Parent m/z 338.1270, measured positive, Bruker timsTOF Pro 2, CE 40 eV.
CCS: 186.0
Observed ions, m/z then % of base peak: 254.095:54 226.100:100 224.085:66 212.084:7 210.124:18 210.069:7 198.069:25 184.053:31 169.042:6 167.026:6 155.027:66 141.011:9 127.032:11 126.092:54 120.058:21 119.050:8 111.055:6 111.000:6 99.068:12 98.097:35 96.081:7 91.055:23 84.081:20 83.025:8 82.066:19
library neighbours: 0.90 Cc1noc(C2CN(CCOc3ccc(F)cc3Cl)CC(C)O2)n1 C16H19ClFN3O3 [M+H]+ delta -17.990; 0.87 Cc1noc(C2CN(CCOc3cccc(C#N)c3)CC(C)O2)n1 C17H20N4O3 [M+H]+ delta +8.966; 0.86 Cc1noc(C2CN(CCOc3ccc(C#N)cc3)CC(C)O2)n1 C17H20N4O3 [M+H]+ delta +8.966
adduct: [M+H]+
candidate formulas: C8H22Cl2FN7O2 (+0.3 ppm), C16H20ClN3O3 (+1.2 ppm), C9H22F2N3O6P (-5.1 ppm), C16H23Cl2F2N (+6.4 ppm), C12H16ClN9O (+9.2 ppm); 59 CHNOPSFCl formulas within 10 ppm
formula: C16H20ClN3O3
fragments: 254.095 C13H17ClNO2+; 226.100 C12H17ClNO+; 224.085 C12H15ClNO+; 198.069 C10H13ClNO+; 184.053 C9H11ClNO+; 155.027 C8H8ClO+; 126.092 C7H12NO+; 98.097 C6H12N+
smiles: Cc1noc(C2CN(CCOc3cccc(Cl)c3)CC(C)O2)n1
